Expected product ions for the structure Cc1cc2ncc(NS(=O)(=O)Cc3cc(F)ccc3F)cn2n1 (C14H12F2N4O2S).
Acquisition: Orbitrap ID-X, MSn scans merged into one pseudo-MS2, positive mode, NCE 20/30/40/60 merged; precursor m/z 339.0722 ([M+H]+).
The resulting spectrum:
Peak: 52.018, Intensity: 12.1 | Peak: 53.026, Intensity: 21.6 | Peak: 80.037, Intensity: 20.1 | Peak: 120.056, Intensity: 13.6 | Peak: 121.064, Intensity: 58.4 | Peak: 127.036, Intensity: 8.8 | Peak: 148.074, Intensity: 100.0 | Peak: 339.072, Intensity: 77.7
